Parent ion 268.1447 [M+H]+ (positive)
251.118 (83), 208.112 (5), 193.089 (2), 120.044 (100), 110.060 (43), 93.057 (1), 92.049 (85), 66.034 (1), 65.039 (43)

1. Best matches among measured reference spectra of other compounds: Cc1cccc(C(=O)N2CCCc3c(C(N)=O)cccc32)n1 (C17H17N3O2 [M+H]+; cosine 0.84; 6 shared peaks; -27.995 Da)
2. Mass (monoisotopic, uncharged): 267.1372
3. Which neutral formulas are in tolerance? C8H19ClFN7 (-0.1 ppm), C16H17N3O (+1.0 ppm), C13H18FN3O2 (-3.3 ppm), C8H21N5O3S (+3.4 ppm)
4. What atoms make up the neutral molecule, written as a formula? C16H17N3O
5. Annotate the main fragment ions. 251.118 C16H15N2O+, 120.044 C7H6NO+, 92.049 C6H6N+
6. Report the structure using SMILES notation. Cc1cncc(C(=O)NC2Cc3ccccc3C2N)c1
7. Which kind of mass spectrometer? Orbitrap ID-X, MSn scans merged into one pseudo-MS2
8. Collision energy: stepped or merged NCE 15/20/40/60
